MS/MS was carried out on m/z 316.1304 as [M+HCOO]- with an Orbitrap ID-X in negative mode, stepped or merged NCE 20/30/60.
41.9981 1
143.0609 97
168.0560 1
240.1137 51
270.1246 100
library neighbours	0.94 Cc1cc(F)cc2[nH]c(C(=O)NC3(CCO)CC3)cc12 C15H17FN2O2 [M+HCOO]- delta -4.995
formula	C15H17N3O2
precursor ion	C16H18N3O4-
smiles	CC1(CNC(=O)c2cnc(-c3ccccc3)[nH]2)COC1
name	N-[(3-methyloxetan-3-yl)methyl]-2-phenyl-1H-imidazole-4-carboxamide
